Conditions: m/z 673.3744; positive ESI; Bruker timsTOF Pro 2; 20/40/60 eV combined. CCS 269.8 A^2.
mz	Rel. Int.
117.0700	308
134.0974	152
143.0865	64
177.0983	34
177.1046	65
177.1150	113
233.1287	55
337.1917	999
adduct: [2M+H]+
formula: C21H24N2O2
rdbe: 11
groups: urea; benzene ring
smiles: O=C(NC1CCOC(c2ccccc2)C1)NC1CC1c1ccccc1
